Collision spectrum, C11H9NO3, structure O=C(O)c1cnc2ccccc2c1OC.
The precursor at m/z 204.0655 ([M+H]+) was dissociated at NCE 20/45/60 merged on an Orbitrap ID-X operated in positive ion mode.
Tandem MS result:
204.0656	100
190.0499	39
172.0394	20
144.0442	24
128.0492	13
117.0571	8
116.0492	58
89.0383	20
